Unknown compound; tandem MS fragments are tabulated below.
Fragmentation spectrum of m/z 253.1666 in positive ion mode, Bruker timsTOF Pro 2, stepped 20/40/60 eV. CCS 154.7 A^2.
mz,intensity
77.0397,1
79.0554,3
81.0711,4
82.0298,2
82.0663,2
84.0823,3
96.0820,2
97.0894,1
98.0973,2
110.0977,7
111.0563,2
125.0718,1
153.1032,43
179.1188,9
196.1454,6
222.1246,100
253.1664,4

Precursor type [M+H]+; M(neutral) = 253.1666 - 1.0073 = 252.1593 Da.
Of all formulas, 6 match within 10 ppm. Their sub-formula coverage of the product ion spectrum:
C9H21FN4O3 -1.8 ppm, 5%
C12H20N4O2 +2.8 ppm, 87%
C7H21ClN8 +6.2 ppm, 60%
Since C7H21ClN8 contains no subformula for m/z 153.1032, and C12H20N4O2 yields C8H13N2O+, the latter is preferred.
C12H20N4O2 is favoured by the fragmentation data (+2.8 ppm; RDBE 5).
Sub-formulas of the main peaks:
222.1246 C11H16N3O2+, loss of methylamine (CH5N)
196.1454 C10H18N3O+, loss of C2H3NO
179.1188 C10H15N2O+, loss of C2H6N2O
153.1032 C8H13N2O+, loss of C4H8N2O
110.0977 C7H12N+, loss of C5H9N3O2
84.0823 C5H10N+, loss of C7H11N3O2; tetrahydropyridinium (piperidine type)
81.0711 C6H9+, loss of C6H12N4O2
Assign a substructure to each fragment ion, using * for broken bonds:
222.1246 *C(=O)NCC1CCCCN1Cc1ccon1
196.1454 *NCC1CCCCN1Cc1ccon1
179.1188 *CC1CCCCN1Cc1ccon1
110.0977 *CC1CCCCN1C*
Final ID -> CNC(=O)NCC1CCCCN1Cc1ccon1 | C12H20N4O2
